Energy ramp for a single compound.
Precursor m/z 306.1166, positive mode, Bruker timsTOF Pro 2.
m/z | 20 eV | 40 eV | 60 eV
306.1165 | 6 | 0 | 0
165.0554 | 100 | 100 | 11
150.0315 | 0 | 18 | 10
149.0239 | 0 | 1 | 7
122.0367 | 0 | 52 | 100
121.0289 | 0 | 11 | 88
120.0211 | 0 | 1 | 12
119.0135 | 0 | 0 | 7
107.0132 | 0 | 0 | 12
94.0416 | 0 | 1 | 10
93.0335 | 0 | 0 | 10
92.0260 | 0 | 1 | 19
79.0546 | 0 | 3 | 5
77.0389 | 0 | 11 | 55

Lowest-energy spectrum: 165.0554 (C9H9O3+) on top. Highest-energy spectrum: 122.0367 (C7H6O2+) on top.
{"adduct": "[M+H]+", "fragments": "165.0554 C9H9O3+, 150.0315 C8H6O3+, 122.0367 C7H6O2+, 121.0289 C7H5O2+, 120.0211 C7H4O2+, 92.0260 C6H4O+, 77.0389 C6H5+", "formula": "C16H19NO3S", "smiles": "COc1cccc(C(=O)Nc2sc(C)c(C)c2C)c1OC"}
